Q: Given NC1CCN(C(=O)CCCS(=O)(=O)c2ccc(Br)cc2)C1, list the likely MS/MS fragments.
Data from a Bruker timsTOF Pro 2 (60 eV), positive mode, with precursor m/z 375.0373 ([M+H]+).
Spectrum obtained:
strong (30-100%): 154.949 [C6H4Br+]
medium (5-30%): 109.076 [C6H9N2+]; 182.956; 202.914 [C6H4BrOS+]; 218.911 [C6H4BrO2S+]
weak (0-5%): 70.066 [C4H8N+]; 96.005 [C5H4S+]; 127.086 [C6H11N2O+]; 260.958 [C9H10BrO2S+]
Collision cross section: 178.6
